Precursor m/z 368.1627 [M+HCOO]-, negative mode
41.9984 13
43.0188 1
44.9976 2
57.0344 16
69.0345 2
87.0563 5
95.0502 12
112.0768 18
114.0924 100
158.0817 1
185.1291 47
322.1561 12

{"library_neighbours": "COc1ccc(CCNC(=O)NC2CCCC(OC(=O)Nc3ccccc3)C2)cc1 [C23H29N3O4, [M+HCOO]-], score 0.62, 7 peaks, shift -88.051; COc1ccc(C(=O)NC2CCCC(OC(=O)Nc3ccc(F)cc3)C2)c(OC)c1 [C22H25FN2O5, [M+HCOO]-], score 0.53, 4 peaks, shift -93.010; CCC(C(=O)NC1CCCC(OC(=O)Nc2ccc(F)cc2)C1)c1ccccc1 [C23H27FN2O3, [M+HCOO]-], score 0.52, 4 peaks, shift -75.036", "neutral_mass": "323.1645", "formula": "C16H22FN3O3", "precursor_ion": "C17H23FN3O5-", "diagnostic_ions": "41.9984 = cyanate", "smiles": "CCNC(=O)NC1CCCC(OC(=O)Nc2ccc(F)cc2)C1", "name": "3-(3-Ethylureido)cyclohexyl (4-fluorophenyl)carbamate", "instrument": "Orbitrap ID-X, MSn scans merged into one pseudo-MS2", "collision_energy": "stepped or merged NCE 15/20/40/60"}
